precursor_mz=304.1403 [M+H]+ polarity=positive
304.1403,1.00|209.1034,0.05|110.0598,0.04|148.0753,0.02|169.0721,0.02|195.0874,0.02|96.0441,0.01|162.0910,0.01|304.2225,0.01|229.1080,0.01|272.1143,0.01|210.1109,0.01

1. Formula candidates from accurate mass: C14H17N5O3 (-0.4 ppm), C10H21F3N3O2P (+2.2 ppm), C11H23F2NO4S (+4.7 ppm); 15 CHNOPSFCl formulas within 5 ppm
2. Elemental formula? C14H17N5O3
3. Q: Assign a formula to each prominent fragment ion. 209.1034 C9H13N4O2+, 110.0598 C6H8NO+
4. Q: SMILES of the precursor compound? COc1nc(OC)nc(N2CC(COc3cccnc3)C2)n1
5. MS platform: Orbitrap ID-X
6. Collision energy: 20% (normalized)
